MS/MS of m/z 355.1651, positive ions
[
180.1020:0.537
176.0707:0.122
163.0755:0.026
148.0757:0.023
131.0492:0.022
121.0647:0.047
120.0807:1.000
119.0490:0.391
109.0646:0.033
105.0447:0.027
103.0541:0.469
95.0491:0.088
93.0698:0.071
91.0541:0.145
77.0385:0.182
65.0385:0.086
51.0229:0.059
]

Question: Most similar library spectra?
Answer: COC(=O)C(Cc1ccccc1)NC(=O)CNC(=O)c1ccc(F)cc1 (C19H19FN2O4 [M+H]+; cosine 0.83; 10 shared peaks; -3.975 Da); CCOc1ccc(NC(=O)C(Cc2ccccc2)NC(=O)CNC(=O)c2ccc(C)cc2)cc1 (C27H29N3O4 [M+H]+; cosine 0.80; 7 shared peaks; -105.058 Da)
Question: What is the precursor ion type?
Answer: [M+H]+
Question: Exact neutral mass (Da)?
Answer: 354.1580
Question: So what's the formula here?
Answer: C20H22N2O4
Question: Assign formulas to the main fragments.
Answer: 180.1020 C10H14NO2+, 176.0707 C10H10NO2+, 120.0807 C8H10N+, 119.0490 C8H7O+, 103.0541 C8H7+, 93.0698 C7H9+, 91.0541 C7H7+, 77.0385 C6H5+
Question: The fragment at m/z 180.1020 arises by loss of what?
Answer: C10H9NO2
Question: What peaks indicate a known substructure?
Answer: 120.0807 = phenylalanine immonium; 91.0541 = benzyl/tropylium; 77.0385 = phenyl
Question: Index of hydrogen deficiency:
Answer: 11
Question: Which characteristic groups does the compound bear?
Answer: ester; amide; methoxy; benzene ring
Question: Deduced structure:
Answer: COC(=O)C(Cc1ccccc1)NC(=O)CNC(=O)c1ccc(C)cc1
Question: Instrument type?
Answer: Orbitrap ID-X, MSn scans merged into one pseudo-MS2
Question: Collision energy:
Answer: stepped or merged NCE 15/20/40/60
